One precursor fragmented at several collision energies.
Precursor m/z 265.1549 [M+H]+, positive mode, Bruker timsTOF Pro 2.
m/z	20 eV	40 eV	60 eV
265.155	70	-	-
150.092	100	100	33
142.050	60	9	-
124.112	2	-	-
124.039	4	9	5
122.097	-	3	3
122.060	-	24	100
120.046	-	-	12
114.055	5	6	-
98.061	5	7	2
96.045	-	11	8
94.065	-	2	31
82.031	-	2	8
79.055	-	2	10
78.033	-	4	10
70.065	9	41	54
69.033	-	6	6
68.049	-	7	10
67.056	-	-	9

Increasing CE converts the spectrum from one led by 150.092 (C9H12NO+) to one led by 122.060 (C7H8NO+).
Q: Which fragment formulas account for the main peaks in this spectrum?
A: 150.092 C9H12NO+; 142.050 C6H8NO3+; 122.060 C7H8NO+; 120.046 C7H6NO+; 96.045 C5H6NO+; 94.065 C6H8N+; 79.055 C6H7+; 78.033 C5H4N+
Q: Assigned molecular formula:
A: C14H20N2O3
Q: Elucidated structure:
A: CCn1c(C)cc(C(=O)N2CCC(C(=O)O)C2)c1C
